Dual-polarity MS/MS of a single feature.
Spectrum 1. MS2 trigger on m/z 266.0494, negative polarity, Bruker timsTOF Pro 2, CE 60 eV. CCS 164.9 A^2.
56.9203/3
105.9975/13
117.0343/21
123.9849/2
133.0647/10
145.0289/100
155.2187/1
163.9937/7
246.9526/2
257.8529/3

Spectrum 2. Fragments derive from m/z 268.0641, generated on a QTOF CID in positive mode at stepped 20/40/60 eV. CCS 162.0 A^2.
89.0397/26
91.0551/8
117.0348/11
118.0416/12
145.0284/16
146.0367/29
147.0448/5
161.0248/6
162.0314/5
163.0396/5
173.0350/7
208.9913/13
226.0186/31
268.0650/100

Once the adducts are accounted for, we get 267.0567 from 266.0494 as [M-H]-, 267.0568 from 268.0641 as [M+H]+.
{"formula": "C12H13NO4S", "fragments": "from the [M-H]- precursor, 163.9937 C8H4O2S-, 145.0289 C9H5O2-, 117.0343 C8H5O-, 105.9975 C2H4NO2S-", "smiles": "CC(C)NS(=O)(=O)c1ccc2oc(=O)ccc2c1"}
